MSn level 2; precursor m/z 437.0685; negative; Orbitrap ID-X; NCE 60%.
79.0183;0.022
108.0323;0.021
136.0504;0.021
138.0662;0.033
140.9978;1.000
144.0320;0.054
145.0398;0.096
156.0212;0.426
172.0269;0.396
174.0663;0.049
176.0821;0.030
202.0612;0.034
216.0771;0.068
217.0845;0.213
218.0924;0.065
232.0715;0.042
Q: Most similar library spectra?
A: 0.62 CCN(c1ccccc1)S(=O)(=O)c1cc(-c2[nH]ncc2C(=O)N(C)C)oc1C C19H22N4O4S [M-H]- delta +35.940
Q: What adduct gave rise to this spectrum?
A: [M-H]-
Q: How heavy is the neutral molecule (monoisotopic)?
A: 438.0765
Q: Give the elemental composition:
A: C18H19ClN4O5S
Q: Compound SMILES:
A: c1cc(OC)c(NS(=O)(=O)c2cc(-c3[nH]ncc3C(=O)N(C)C)oc2C)cc1Cl
Q: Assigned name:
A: 5-{4-[(5-CHLORO-2-METHOXYPHENYL)SULFAMOYL]-5-METHYLFURAN-2-YL}-N,N-DIMETHYL-1H-PYRAZOLE-4-CARBOXAMIDE
